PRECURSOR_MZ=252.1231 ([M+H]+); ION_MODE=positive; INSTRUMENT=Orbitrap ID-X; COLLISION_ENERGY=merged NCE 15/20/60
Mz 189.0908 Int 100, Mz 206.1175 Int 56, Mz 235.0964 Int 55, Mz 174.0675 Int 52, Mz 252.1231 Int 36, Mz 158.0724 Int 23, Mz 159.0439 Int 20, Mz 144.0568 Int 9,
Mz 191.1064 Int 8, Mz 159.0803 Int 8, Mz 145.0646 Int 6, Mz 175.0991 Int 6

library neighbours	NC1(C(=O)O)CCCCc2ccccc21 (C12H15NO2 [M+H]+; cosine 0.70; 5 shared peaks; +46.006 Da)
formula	C13H17NO4
smiles	COc1ccc(OC)c2c1CCC(N)(C(=O)O)C2
